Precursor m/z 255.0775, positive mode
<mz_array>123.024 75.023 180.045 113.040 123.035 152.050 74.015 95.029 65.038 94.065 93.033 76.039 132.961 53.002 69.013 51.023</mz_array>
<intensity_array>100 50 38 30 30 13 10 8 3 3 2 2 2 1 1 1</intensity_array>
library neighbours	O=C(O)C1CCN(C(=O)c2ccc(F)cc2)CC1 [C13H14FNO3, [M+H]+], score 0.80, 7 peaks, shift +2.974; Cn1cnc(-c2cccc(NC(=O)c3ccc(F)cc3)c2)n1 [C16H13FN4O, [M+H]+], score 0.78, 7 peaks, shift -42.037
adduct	[M+H]+
formula	C11H11FN2O4
neutral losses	C2H5NO2 (glycine) to 180.045
smiles	O=C(NCC(=O)NCC(=O)O)c1ccc(F)cc1
instrument	Orbitrap ID-X, MSn scans merged into one pseudo-MS2
collision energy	stepped or merged NCE 15/20/40/60
